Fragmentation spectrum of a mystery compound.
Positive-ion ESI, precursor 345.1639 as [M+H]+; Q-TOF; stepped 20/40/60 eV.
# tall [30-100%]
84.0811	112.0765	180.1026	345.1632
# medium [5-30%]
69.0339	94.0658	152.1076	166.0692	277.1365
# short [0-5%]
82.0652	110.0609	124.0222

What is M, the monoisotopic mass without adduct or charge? 344.1558. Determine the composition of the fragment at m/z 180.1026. C10H14NO2+. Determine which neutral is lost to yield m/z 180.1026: C9H11NS. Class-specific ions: 84.0811 = tetrahydropyridinium (piperidine type). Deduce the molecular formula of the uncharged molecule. C19H24N2O2S. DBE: 9. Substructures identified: amide, thioether, benzene ring, piperidine. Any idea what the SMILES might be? O=C(C1CC1)N1CCC(C(=O)N2CCCSc3ccccc32)CC1.
